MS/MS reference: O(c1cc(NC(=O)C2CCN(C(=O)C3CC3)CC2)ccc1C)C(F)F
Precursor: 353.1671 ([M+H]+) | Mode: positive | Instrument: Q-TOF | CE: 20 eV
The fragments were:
(84.082 6) (C5H10N+)|(112.076 96) (C6H10NO+)|(152.107 33) (C9H14NO+)|(180.102 100) (C10H14NO2+)|(217.134 13) (C13H17N2O+)
(224.090 3) (C12H12F2NO+)|(285.145 43)|(313.156 3) (C18H21N2O3+)|(333.162 6) (C18H22FN2O3+)|(353.168 88) (C18H23F2N2O3+)
